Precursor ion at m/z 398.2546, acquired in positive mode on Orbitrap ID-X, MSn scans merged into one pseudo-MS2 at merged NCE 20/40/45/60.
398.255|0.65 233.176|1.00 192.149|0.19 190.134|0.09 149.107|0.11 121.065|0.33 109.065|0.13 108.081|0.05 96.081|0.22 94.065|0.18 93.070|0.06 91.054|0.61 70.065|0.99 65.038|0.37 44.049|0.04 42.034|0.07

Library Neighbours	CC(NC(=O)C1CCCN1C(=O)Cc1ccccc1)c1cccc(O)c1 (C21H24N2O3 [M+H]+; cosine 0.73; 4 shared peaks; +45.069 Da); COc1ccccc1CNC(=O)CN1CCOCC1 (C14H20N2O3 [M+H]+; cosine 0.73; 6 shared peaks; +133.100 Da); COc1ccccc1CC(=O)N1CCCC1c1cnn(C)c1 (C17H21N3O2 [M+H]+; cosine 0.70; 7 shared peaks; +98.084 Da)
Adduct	[M+H]+
Neutral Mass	397.2478
Formula	C22H31N5O2
Precursor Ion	C22H32N5O2+
Fragments	233.176 C13H21N4+, 121.065 C8H9O+, 91.054 C7H7+, 70.065 C4H8N+, 65.038 C5H5+
Diagnostic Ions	91.054 = benzyl/tropylium
Smiles	COc1ccccc1CNC(=O)CN1CCC(c2nc(C)n3c2CNCC3)CC1
